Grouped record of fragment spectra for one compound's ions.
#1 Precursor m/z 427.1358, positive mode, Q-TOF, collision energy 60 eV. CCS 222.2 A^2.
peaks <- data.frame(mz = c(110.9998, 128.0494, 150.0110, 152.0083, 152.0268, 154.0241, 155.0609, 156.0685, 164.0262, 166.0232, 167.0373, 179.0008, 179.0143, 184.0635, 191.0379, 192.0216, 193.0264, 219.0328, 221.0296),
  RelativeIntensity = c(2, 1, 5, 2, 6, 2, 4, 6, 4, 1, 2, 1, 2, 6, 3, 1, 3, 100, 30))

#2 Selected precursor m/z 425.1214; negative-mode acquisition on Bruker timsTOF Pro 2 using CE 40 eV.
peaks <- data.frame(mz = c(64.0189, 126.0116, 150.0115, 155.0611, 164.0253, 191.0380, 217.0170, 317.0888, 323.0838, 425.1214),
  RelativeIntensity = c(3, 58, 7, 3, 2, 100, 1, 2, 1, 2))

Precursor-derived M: 426.1285 from 427.1358 as [M+H]+; 426.1287 from 425.1214 as [M-H]-.
Neutral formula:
C22H23ClN4OS
Fragment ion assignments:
from the [M-H]- precursor, 191.0380 C10H8ClN2-
Structure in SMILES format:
Cc1c(C(=O)Nc2ccc(CN3CCSCC3)cc2)cnn1-c1cccc(Cl)c1
Annotated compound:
1-(3-chlorophenyl)-5-methyl-N-{4-[(thiomorpholin-4-yl)methyl]phenyl}-1H-pyrazole-4-carboxamide
